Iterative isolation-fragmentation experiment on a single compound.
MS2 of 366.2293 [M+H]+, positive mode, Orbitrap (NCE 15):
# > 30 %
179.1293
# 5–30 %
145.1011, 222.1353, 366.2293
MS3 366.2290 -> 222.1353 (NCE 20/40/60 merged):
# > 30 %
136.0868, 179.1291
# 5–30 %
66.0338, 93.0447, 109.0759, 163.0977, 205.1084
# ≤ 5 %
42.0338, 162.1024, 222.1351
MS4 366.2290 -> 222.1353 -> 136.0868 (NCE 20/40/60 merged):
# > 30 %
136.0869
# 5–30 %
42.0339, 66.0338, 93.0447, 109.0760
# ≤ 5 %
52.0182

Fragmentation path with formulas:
C21H28N5O+ -(C11H12)-> C10H16N5O+ -(C3H6N2O)-> C7H10N3+
1. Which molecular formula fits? C21H27N5O
2. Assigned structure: C=CCCC(NC(=O)N1CCN(c2nccnc2C)CC1)c1ccccc1
